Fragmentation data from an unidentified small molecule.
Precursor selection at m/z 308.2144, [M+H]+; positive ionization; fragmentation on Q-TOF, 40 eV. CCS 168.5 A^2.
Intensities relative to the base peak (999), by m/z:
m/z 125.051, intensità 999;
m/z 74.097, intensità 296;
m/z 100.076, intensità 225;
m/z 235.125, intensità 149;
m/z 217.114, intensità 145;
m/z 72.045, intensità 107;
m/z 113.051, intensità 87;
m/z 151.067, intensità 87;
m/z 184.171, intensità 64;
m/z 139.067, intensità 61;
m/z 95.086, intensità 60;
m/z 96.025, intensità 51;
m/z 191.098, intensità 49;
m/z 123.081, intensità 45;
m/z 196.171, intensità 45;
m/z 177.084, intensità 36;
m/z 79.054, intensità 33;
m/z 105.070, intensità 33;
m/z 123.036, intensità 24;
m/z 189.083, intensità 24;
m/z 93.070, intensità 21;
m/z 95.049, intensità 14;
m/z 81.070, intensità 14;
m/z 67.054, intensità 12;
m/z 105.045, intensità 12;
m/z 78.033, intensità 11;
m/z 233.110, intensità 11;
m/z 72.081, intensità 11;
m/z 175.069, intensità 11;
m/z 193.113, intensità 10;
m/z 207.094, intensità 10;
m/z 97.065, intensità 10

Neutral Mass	307.2060
Precursor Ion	C17H27FN3O+
Fragments	125.051 C6H6FN2+; 100.076 C5H10NO+; 74.097 C4H12N+
Formula	C17H26FN3O
Rdbe	6
Groups	amide, aniline nitrogen, pyridine, piperidine, aryl fluoride
Smiles	c1ccnc(N2CCC(CCC(=O)N(CC)CC)CC2)c1F
